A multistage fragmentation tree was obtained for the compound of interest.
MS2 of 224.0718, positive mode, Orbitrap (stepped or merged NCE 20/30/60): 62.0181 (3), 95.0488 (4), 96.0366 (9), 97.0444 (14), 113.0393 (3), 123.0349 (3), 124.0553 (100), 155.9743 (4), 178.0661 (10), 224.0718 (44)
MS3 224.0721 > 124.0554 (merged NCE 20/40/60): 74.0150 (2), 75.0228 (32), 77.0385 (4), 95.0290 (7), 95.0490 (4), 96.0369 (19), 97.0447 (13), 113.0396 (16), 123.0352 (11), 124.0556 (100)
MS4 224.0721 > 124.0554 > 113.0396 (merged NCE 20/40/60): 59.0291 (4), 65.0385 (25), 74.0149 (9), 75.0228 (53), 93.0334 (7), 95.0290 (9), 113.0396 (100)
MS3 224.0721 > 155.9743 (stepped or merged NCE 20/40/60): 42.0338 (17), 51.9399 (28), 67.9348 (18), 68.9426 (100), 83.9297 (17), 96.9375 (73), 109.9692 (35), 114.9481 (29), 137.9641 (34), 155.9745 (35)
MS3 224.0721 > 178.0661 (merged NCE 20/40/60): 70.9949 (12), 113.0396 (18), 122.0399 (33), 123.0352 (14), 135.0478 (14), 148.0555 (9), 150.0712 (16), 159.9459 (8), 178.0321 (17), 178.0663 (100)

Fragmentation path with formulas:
C11H11FNO3+ -(C4H4O3)-> C7H7FN+
C11H11FNO3+ -(CH2O2)-> C10H9FNO+
1. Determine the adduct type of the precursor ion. [M+H]+
2. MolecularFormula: C11H10FNO3
3. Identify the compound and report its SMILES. O=C(O)C1CC(=O)N(c2cccc(F)c2)C1
